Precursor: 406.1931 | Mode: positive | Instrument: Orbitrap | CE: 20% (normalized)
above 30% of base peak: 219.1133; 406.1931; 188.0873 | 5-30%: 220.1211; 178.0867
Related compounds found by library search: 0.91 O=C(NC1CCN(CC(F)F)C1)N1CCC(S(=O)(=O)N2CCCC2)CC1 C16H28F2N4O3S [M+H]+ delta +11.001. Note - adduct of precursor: [M+H]+. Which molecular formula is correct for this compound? C24H24FN3O2. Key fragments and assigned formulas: 220.1211 C12H16N2O2+, 219.1133 C12H15N2O2+, 188.0873 C12H11FN+, 178.0867 C10H12NO2+. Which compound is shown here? Adoprazine. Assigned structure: Fc1ccc(-c2cncc(CN3CCN(c4cccc5c4OCCO5)CC3)c2)cc1.
